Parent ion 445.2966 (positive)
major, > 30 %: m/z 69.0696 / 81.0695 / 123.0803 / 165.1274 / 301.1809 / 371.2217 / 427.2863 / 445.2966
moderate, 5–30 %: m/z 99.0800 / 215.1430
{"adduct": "[M+H-2H2O]+", "formula": "C27H44O7", "precursor_ion": "C27H41O5+", "fragments": "427.2863 C27H39O4+; 371.2217 C23H31O4+; 301.1809 C19H25O3+; 81.0695 C6H9+; 69.0696 C5H9+", "neutral_losses": "H2O (water) to 427.2863", "diagnostic_ions": "69.0696 = prenyl cation", "np_class": "Terpenoids > Steroids > Ecdysteroids", "groups": "ketone, alcohol, steroid-type tetracycle", "smiles": "CC(C)(O)CCC(O)C(C)(O)C1CCC2(O)C3=CC(=O)C4CC(O)C(O)CC4(C)C3CCC12C", "name": "20-HYDROXYECDYSONE", "reported_from": "Rhaponticum carthamoides, Ajuga reptans, Rhaponticum integrifolium and 96 more", "instrument": "Orbitrap ID-X, MSn scans merged into one pseudo-MS2", "collision_energy": "merged NCE 20/30/40/60"}
